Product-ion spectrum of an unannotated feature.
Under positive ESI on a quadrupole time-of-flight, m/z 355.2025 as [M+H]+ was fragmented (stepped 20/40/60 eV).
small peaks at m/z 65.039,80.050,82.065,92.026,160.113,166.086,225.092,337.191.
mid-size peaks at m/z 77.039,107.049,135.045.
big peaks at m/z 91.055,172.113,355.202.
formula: C21H26N2O3
smiles: COc1cccc(C(=O)N(C)CC2(O)CCN(Cc3ccccc3)C2)c1
